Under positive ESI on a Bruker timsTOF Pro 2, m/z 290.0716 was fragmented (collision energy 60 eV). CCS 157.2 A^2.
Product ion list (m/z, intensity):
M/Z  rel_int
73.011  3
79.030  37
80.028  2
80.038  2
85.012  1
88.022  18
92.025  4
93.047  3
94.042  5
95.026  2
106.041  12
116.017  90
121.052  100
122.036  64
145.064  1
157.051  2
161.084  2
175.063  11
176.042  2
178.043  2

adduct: [M+H]+
formula: C12H11N5O2S
smiles: n1ccnc(-c2noc(CCn3c(C)csc3=O)n2)c1
